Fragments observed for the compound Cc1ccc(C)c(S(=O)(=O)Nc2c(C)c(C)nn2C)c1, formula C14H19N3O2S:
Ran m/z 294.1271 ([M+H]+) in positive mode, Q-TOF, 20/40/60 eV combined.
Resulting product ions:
above 30% of base peak: 124.0875 [C6H10N3+], 125.0949, 294.1278 [C14H20N3O2S+]
5-30%: 83.0608, 97.0765 [C5H9N2+]
below 5%: 107.0610 [C6H7N2+]
Collision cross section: 165.5
